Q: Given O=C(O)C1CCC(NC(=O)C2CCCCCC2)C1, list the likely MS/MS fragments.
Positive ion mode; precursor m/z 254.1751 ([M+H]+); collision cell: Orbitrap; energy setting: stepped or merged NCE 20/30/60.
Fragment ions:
55.0540 / 1.00 (C4H7+); 97.1008 / 0.88 (C7H13+); 130.0859 / 0.81 (C6H12NO2+); 112.0753 / 0.64 (C6H10NO+); 254.1749 / 0.36 (C14H24NO3+)
69.0695 / 0.15 (C5H9+); 67.0539 / 0.14 (C5H7+); 125.0957 / 0.10 (C8H13O+); 208.1695 / 0.03 (C13H22NO+); 84.0804 / 0.02 (C5H10N+)
